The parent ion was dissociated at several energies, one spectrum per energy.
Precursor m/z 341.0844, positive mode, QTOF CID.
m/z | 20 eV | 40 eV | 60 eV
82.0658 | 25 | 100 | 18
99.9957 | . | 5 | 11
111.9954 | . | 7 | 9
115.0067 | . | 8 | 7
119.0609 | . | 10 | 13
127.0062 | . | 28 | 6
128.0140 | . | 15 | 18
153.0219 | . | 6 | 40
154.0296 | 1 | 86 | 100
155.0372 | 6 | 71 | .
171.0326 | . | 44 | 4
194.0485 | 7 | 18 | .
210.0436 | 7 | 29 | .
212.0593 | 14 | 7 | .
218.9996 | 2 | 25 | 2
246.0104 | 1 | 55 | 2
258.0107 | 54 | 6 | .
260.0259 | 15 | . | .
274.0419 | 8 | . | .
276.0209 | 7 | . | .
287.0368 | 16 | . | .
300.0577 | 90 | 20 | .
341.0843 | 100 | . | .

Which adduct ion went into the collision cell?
[M+H]+
Which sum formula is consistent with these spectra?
C14H17ClN4O2S
Annotated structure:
CC(CC#N)NS(=O)(=O)c1cnc(N2CC=CCC2)c(Cl)c1
Library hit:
3'-chloro-N-(1-cyanopropan-2-yl)-3,6-dihydro-2H-[1,2'-bipyridine]-5'-sulfonamide
